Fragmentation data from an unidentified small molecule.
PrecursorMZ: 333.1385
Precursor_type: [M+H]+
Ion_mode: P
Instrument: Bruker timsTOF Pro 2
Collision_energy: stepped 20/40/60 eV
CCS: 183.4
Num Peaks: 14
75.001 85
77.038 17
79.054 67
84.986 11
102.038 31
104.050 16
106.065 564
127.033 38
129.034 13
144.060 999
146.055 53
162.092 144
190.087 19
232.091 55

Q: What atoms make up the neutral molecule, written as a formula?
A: C16H20N4O2S
Q: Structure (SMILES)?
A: CCC(=O)NC(C(=O)Nc1nnc(C(C)C)s1)c1ccccc1
